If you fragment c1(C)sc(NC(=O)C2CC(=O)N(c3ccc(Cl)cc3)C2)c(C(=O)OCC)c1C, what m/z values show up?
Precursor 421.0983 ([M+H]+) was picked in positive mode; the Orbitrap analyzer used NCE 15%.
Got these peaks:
140.026=100 <C7H7ClN+>
236.038=82 <C11H10NO3S+>
375.056=80 <C18H16ClN2O3S+>
421.098=15 <C20H22ClN2O4S+>
132.081=4 <C9H10N+>
